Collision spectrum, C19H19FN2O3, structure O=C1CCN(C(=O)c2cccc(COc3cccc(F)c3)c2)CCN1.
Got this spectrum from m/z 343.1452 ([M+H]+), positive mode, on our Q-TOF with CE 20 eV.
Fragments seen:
[97.0766,10] C5H9N2+
[119.0501,9]
[229.0662,100] C14H10FO2+
[231.1132,30] C13H15N2O2+
[301.1338,3] C17H18FN2O2+
[343.1463,4] C19H20FN2O3+
CCS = 174.0
